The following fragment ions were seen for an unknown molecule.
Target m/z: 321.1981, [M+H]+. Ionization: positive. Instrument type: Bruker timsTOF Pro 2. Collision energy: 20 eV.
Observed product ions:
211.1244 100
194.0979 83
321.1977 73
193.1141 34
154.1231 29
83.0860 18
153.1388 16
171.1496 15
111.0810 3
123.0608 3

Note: [M+H]+ assumed; M = 321.1981 - 1.0073 = 320.1908 Da.
A 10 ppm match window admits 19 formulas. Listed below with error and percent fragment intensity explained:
C18H25FN2O2 +2.6 ppm, 100%
C8H23F3N8O2 +3.8 ppm, 33%
C10H24N8O4 -3.8 ppm, 27%
C11H22F2N8O +7.4 ppm, 61%
C13H28N4O3S +8.2 ppm, 88%
m/z 123.0608 unexplained by C13H28N4O3S; explained by C18H25FN2O2 as C8H8F+.
Fragments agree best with C18H25FN2O2, which has 7 rings plus double bonds and a +2.6 ppm error.
Candidate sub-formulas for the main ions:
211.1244 C11H16FN2O+, loss of C7H10O
194.0979 C11H13FNO+, loss of C7H13NO
193.1141 C11H14FN2+, loss of C7H12O2
154.1231 C9H16NO+, loss of C9H10FNO
83.0860 C6H11+, loss of C12H15FN2O2
Likely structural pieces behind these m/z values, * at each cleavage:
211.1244 *NCCNC(=O)C(C)c1cccc(F)c1
194.0979 *CCNC(=O)C(C)c1cccc(F)c1
154.1231 *CCNC(=O)C1CCCCC1
83.0860 *C1CCCCC1
Everything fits CC(C(=O)NCCNC(=O)C1CCCCC1)c1cccc(F)c1, a C18H25FN2O2 molecule.
